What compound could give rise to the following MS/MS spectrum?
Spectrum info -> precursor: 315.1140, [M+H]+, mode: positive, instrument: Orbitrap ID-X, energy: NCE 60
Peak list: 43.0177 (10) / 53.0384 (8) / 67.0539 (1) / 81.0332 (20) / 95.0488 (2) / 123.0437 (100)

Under [M+H]+, neutral M equals 315.1140 - 1.0073 = 314.1067 Da.
formula_candidates=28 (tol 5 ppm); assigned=C17H15FN2O3; error=+0.2 ppm; rdbe=11
Sub-formulas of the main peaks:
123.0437 C7H7O2+, loss of C10H9FN2O
81.0332 C5H5O+, loss of C12H11FN2O2
53.0384 C4H5+, loss of C13H11FN2O3
43.0177 C2H3O+, loss of C15H13FN2O2
Pieces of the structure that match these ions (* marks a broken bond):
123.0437 *C(=O)c1cc(C)oc1C
Hence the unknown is C(NC(=O)c1cc(C)oc1C)c1cc(-c2ccc(F)cc2)on1, corresponding to C17H15FN2O3.
